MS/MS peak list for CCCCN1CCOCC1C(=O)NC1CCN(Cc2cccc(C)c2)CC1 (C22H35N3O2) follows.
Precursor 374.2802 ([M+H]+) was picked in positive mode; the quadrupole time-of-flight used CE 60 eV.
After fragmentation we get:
{70.0658, 5} {72.0812, 2} {77.0392, 5} {79.0550, 5} {86.0605, 40} {100.0761, 40} {103.0547, 4} {105.0704, 51} {112.1123, 10} {142.1231, 100}
CCS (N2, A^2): 196.2
